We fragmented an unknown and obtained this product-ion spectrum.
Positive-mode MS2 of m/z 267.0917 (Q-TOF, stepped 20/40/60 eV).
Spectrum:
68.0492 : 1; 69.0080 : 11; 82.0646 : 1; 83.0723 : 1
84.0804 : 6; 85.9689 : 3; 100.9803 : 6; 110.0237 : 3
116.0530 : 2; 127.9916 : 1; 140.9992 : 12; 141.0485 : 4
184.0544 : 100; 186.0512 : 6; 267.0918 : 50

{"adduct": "[M+H]+", "neutral_mass": "266.0837", "precursor_ion": "C11H15N4O2S+", "fragments": "184.0544 C7H10N3OS+; 141.0485 C6H9N2S+; 110.0237 C5H4NO2+", "formula": "C11H14N4O2S", "rdbe": "7", "groups": "amide", "smiles": "C(CC)Cc1nnc(NC(=O)c2cc(C)on2)s1", "name": "N-(5-butyl-1,3,4-thiadiazol-2-yl)-5-methyl-1,2-oxazole-3-carboxamide"}
